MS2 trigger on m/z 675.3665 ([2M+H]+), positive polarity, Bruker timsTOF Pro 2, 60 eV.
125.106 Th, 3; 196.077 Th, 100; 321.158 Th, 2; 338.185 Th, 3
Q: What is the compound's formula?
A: C20H23N3O2
Q: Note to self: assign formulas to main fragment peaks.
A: 338.185 C20H24N3O2+; 196.077 C13H10NO+; 125.106 C7H13N2+
Q: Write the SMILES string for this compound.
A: Cc1c(C(=O)NC2CCCC(C(N)=O)C2)cccc1-c1ccccn1
